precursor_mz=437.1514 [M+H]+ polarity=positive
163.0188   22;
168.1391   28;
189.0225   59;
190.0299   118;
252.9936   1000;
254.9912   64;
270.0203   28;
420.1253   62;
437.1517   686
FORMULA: C21H26Cl2N4O2
PRECURSOR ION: C21H27Cl2N4O2+
NAME: 2-{1-[1-(2,4-dichlorophenyl)-5-methyl-1H-pyrazole-3-carbonyl]piperidin-4-yl}oxan-3-amine
SMILES: Cc1cc(C(=O)N2CCC(C3OCCCC3N)CC2)nn1-c1ccc(Cl)cc1Cl
INSTRUMENT: Bruker timsTOF Pro 2
COLLISION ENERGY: 20/40/60 eV combined
CCS: 209.0
